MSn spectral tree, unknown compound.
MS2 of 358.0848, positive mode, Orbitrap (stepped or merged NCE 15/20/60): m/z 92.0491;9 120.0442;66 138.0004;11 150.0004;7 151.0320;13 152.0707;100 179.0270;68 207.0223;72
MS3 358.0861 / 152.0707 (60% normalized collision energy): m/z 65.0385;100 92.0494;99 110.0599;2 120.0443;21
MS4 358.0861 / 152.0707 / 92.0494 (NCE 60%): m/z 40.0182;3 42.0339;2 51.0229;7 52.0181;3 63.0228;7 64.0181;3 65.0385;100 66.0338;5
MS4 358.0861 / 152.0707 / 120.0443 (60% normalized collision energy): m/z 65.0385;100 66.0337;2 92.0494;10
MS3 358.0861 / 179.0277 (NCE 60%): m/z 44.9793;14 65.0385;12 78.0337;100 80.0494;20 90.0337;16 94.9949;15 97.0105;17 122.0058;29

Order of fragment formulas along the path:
C17H16N3O4S+, minus C9H6N2O2S gives C8H10NO2+, minus C2H4O2 gives C6H6N+
C17H16N3O4S+, minus C9H6N2O2S gives C8H10NO2+, minus CH4O gives C7H6NO+
C17H16N3O4S+, minus C9H9NO3 gives C8H7N2OS+
adduct	[M+H]+
formula	C17H15N3O4S
smiles	COC(=O)c1ccccc1NC(=O)CSc1[nH]c(=O)cc(C)c1C#N
